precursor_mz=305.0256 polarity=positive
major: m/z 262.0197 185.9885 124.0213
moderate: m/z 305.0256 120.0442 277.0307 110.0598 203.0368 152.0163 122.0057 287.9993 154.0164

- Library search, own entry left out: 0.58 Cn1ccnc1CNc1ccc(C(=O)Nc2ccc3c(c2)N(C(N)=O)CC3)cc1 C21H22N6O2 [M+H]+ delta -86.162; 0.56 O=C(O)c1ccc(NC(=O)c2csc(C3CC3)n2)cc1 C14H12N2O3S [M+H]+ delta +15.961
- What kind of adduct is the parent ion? [M+H]+
- Which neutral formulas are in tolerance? C12H11Cl2FN2O2 (+0.5 ppm), C13H9ClN4OS (-0.8 ppm), C11H11ClFN2O3P (+1.1 ppm), C16H10F2S2 (-2.9 ppm), C8H13ClO10 (-4.6 ppm); 40 CHNOPSFCl formulas within 5 ppm
- Identify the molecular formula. C13H9ClN4OS
- Identify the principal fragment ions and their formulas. 287.9993 C13H7ClN3OS+, 277.0307 C12H10ClN4S+, 185.9885 C6H5ClN3S+, 124.0213 C6H6NS+, 122.0057 C6H4NS+
- How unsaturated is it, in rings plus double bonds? 11
- Can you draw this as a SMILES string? O=c1nc(SCc2ccccn2)nc2ccc(Cl)cn12
- Structure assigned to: 7-chloro-2-[(2-pyridinylmethyl)sulfanyl]-4H-pyrido[1,2-a][1,3,5]triazin-4-one
- Instrument: Orbitrap ID-X
- Which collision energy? 30% (normalized)
